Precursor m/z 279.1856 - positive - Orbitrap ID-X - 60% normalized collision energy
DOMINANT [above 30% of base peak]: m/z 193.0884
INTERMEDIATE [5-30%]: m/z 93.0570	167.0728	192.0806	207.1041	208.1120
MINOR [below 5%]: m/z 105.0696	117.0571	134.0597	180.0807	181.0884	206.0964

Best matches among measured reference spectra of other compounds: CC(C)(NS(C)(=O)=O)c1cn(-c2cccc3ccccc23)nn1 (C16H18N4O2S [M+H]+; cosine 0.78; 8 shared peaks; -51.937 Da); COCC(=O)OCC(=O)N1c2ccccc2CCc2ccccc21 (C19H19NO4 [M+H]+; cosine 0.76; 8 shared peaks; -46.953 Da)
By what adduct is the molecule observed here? [M+H]+
Determine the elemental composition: C19H22N2
Name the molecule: triprolidine
Structure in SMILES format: C(=CCN1CCCC1)(c1ccc(C)cc1)c1ccccn1
